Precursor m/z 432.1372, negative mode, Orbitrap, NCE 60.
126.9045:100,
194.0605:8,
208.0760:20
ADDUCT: [M-H]-
FORMULA: C26H24ClNO3
